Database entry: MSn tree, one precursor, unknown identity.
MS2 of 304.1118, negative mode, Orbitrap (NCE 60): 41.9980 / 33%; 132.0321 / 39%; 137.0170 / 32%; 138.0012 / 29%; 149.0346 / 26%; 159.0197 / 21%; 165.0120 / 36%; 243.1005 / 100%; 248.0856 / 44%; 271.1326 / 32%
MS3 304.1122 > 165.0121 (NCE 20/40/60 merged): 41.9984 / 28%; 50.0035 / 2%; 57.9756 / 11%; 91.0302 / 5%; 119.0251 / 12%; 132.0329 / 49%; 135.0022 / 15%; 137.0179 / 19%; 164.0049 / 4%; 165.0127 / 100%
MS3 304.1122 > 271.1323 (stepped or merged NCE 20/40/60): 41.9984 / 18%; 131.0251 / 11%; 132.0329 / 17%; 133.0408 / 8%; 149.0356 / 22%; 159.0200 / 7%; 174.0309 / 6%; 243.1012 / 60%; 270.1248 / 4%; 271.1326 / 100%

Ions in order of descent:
C15H18N3O2S- -(C8H13NO)-> C7H5N2OS-
C15H18N3O2S- -(HS)-> C15H17N3O2-
Adduct	[M-H]-
Formula	C15H19N3O2S
Smiles	CCC1(CNC(=O)c2cnc3c(c2)NC(=O)CS3)CCC1
